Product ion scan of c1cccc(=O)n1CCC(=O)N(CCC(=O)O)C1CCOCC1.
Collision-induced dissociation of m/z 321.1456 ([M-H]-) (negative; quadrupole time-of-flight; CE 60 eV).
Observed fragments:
[70.028] 3 "C3H4NO-", [94.029] 100 "C5H4NO-", [96.044] 7 "C5H6NO-", [124.077] 16 "C7H10NO-", [154.087] 12 "C8H12NO2-"
